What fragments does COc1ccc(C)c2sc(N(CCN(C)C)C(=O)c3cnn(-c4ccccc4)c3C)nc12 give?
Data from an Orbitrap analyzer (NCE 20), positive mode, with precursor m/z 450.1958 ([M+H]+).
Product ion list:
m/z = 72.081 intensity = 32; m/z = 185.071 intensity = 100; m/z = 405.138 intensity = 38; m/z = 450.196 intensity = 54
